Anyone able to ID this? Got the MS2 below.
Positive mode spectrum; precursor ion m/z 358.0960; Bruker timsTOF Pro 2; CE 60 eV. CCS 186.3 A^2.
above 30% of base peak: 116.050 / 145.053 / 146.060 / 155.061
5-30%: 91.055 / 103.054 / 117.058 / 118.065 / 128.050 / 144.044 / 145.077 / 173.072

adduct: [M+H]+
formula: C18H16ClN3O3
smiles: COc1cc(NC(=O)Cc2nn(C)c(=O)c3ccccc23)ccc1Cl
name: N-(4-chloro-3-methoxyphenyl)-2-(3-methyl-4-oxo-3,4-dihydrophthalazin-1-yl)acetamide
